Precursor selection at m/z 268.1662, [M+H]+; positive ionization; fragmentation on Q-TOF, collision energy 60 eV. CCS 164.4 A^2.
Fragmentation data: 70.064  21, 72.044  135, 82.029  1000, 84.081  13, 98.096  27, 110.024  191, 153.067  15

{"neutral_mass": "267.1583", "fragments": "110.024 C5H4NO2+, 82.029 C4H4NO+, 72.044 C3H6NO+", "formula": "C13H21N3O3", "rdbe": "5", "smiles": "Cc1cc(C(=O)NCCN2CC(C)OC(C)C2)on1", "name": "N-[2-(2,6-dimethylmorpholin-4-yl)ethyl]-3-methyl-1,2-oxazole-5-carboxamide"}
